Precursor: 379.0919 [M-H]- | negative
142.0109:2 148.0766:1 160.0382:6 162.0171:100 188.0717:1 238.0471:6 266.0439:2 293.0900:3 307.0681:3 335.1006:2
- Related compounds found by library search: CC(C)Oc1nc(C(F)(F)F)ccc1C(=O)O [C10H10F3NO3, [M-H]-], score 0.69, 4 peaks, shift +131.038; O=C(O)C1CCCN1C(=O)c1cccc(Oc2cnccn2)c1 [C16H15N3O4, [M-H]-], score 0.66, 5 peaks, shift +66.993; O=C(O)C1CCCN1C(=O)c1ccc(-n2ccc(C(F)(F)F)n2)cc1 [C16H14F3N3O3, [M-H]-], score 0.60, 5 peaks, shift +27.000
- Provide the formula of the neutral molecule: C18H15F3N2O4
- Fragment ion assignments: 162.0171 C6H3F3NO-
- Present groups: carboxylic acid; amide; benzene ring; pyridine; pyrrolidine; trifluoromethyl
- Any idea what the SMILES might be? O=C(O)C1CCCN1C(=O)c1ccc(Oc2ccc(C(F)(F)F)cn2)cc1
- MS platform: Bruker timsTOF Pro 2
- Collision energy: 40 eV
- CCS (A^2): 191.0
